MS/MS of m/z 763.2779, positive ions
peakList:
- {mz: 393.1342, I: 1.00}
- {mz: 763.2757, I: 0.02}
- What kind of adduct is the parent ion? [2M+Na]+
- Molecular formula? C19H19FN4O3
- Which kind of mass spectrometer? Bruker timsTOF Pro 2
- Which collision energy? 20 eV
- Collision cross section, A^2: 269.1
